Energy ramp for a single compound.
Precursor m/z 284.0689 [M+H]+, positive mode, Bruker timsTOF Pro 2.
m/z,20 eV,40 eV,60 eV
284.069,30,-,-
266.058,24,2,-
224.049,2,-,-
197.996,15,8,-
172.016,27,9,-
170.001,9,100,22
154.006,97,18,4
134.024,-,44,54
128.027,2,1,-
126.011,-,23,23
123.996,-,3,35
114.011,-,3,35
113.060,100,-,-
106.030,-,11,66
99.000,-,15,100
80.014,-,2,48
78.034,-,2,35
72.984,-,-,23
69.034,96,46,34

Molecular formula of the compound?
C13H14ClNO4
Give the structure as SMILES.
O=C(CC1CCOC1)Nc1ccc(Cl)c(C(=O)O)c1
